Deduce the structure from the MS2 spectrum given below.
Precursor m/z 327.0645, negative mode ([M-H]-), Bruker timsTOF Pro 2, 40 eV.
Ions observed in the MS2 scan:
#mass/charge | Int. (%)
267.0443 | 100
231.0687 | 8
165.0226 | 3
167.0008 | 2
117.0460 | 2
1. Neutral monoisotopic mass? 328.0727
2. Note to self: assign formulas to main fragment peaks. 267.0443 C14H8ClN4-
3. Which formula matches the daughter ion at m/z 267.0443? C14H8ClN4-
4. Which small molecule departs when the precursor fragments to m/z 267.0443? C2H4O2
5. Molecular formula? C16H13ClN4O2
6. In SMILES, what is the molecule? CC(=O)Nc1cc(Cl)ccc1NC(=O)c1cccc2cn[nH]c12
